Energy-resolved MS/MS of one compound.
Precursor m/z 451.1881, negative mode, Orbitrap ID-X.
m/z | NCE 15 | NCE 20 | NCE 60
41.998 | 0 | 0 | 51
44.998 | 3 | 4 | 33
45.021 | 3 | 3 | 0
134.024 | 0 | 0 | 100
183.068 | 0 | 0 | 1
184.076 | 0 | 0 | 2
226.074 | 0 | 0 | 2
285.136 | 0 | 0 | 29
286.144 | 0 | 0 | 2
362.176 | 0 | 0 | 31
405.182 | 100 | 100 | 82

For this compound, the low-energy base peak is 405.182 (C24H25N2O4-) and the high-energy base peak is 134.024 (C7H4NO2-).
adduct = [M+HCOO]-
formula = C24H26N2O4
smiles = NC(=O)c1cccc(Oc2ccc(NC(=O)C34CC5CC(CC(O)(C5)C3)C4)cc2)c1
